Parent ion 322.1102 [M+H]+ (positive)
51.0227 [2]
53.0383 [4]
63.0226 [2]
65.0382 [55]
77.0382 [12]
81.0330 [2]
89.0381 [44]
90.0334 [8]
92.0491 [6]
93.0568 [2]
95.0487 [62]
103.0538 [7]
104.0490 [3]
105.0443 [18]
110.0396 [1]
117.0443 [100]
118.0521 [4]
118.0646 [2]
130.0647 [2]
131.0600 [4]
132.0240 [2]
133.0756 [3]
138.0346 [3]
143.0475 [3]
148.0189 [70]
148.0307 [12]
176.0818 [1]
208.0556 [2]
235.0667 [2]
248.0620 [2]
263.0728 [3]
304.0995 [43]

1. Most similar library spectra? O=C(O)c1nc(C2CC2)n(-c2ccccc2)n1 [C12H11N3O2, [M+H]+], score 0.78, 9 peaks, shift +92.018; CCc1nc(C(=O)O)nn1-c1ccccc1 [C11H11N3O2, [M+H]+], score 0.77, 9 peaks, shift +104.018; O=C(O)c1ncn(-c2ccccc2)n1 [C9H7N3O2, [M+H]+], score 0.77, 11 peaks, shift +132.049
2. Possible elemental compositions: C11H20ClN5O2S (+0.9 ppm), C17H12FN5O (+1.0 ppm), C14H21F2NOS2 (-1.1 ppm), C16H17ClFN3O (-4.7 ppm); 25 CHNOPSFCl formulas within 5 ppm
3. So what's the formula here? C17H12FN5O
4. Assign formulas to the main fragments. 304.0995 C17H11FN5+; 263.0728 C15H8FN4+; 148.0189 C8H3FNO+; 117.0443 C7H5N2+; 77.0382 C6H5+
5. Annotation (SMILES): Cc1nc(NC(=O)c2ccc(C#N)cc2F)nn1-c1ccccc1
6. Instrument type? Orbitrap ID-X
7. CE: NCE 60%
